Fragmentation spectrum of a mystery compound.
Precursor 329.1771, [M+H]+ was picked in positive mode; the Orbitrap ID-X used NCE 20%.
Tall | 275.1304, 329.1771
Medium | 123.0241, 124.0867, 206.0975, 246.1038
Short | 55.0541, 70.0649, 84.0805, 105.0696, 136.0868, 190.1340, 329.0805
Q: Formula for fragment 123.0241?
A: C7H4FO+
Q: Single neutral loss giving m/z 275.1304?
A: C4H6
Q: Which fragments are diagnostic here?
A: 84.0805 = tetrahydropyridinium (piperidine type)
Q: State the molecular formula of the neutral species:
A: C18H21FN4O
Q: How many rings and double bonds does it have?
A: 10
Q: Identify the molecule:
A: 2-[4-(CYCLOPROPYLMETHYL)-4H-1,2,4-TRIAZOL-3-YL]-1-(2-FLUOROBENZOYL)PIPERIDINE
Q: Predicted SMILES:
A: C1CCN(C(=O)c2ccccc2F)C(c2nncn2CC2CC2)C1
